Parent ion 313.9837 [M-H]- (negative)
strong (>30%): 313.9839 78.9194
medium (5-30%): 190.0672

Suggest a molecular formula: C12H11BrFNO3
Q: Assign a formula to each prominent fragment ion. 190.0672 C11H9FNO-; 78.9194 Br-
Diagnostic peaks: 78.9194 = bromide
Can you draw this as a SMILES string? c1(Br)cc(F)ccc1CNC(=O)C1(C(=O)O)CC1
Which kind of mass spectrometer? Bruker timsTOF Pro 2
Which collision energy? stepped 20/40/60 eV
Collision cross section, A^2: 163.4
